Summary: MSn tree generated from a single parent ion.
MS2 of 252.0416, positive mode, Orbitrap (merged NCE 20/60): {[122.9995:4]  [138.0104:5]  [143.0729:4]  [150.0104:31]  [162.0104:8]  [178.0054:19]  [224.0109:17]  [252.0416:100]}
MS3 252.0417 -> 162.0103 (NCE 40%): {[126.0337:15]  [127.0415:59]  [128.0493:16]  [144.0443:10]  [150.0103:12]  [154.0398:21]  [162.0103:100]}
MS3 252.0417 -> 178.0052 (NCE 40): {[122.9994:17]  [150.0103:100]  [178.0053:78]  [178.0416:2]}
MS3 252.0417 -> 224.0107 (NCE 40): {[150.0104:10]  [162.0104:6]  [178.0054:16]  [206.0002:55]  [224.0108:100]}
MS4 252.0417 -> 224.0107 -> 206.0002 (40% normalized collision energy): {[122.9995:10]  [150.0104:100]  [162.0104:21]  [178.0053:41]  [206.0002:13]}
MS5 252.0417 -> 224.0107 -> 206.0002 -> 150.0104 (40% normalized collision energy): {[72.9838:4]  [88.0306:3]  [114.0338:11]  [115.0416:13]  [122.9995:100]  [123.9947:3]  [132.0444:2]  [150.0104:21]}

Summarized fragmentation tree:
C12H11ClNO3+ -(C3H6O3)-> C9H5ClN+
C12H11ClNO3+ -(C3H6O2)-> C9H5ClNO+
C12H11ClNO3+ -(C2H4)-> C10H7ClNO3+ -(H2O)-> C10H5ClNO2+ -(C2O2)-> C8H5ClN+
Question: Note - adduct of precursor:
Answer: [M+H]+
Question: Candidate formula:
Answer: C12H10ClNO3
Question: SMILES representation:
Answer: c12ccc(Cl)cc1c(=O)c(C(=O)O)cn2CC
